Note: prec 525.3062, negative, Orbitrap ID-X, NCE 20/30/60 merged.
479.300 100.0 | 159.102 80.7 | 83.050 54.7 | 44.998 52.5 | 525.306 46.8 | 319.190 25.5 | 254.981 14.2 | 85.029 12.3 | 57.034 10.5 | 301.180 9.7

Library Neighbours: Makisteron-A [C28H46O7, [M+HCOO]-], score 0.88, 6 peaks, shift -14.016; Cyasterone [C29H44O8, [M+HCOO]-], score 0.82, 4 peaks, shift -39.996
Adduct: [M+HCOO]-
Neutral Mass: 480.3087
Candidate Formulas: C22H45ClN4O5 (+0.3 ppm), C27H44O7 (-1.5 ppm), C25H43F3O5 (+3.6 ppm), C24H45FO8 (-3.9 ppm), C20H41F5N4O3 (-3.9 ppm); 41 CHNOPSFCl formulas within 5 ppm
Formula: C27H44O7
Precursor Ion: C28H45O9-
Fragments: 479.300 C27H43O7-, 319.190 C19H27O4-, 301.180 C19H25O3-, 159.102 C8H15O3-, 85.029 C4H5O2-, 83.050 C5H7O-, 57.034 C3H5O-
Np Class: Terpenoids / Steroids
Groups: ketone; alcohol; steroid-type tetracycle
Smiles: CC(C)(O)CCC(O)C(C)(O)C1CCC2(O)C3=CC(=O)C4CC(O)C(O)CC4(C)C3CCC12C
Name: 20-HYDROXYECDYSONE
Reported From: Rhaponticum carthamoides, Ajuga reptans, Rhaponticum integrifolium, Spinacia oleracea, among others
